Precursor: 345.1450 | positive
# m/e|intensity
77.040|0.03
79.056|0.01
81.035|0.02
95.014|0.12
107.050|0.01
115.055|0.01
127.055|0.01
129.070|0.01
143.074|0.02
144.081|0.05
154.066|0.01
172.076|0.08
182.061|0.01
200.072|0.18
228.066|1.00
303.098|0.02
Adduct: [M+H]+
Formula: C18H20N2O5
Fragments: 228.066 C13H10NO3+; 200.072 C12H10NO2+; 172.076 C11H10NO+; 144.081 C10H10N+; 95.014 C5H3O2+
Smiles: Cc1ccc(C(=O)NCC(=O)OC(C)C)cc1NC(=O)c1ccco1
Instrument: Bruker timsTOF Pro 2
Collision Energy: 20/40/60 eV combined
Ccs: 189.6
